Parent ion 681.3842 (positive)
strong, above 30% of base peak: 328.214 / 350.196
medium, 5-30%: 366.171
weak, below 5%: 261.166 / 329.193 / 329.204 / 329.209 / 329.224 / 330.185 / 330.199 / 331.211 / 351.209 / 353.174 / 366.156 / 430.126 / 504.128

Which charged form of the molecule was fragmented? [2M+Na]+. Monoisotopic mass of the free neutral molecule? 329.1964. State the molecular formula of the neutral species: C16H23N7O. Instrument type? Bruker timsTOF Pro 2. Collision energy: stepped 20/40/60 eV. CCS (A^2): 252.0.
